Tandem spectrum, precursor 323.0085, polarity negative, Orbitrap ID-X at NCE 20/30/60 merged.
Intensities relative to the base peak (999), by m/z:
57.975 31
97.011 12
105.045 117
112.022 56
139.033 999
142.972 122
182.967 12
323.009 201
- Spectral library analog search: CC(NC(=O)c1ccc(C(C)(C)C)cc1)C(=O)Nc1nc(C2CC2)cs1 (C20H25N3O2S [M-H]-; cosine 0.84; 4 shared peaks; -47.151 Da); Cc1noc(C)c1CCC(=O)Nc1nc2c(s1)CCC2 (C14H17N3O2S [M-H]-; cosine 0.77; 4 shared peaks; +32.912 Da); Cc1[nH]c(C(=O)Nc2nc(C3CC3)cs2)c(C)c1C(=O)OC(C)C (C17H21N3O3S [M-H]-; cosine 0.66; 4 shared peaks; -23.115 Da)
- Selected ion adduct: [M-H]-
- Empirical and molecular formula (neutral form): C14H13ClN2OS2
- Looking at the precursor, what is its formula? C14H12ClN2OS2-
- What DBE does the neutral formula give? 9
- Which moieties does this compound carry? amide, thioether, benzene ring, thiazole, aryl chloride
- Assigned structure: O=C(CSc1ccc(Cl)cc1)Nc1nc2c(s1)CCC2
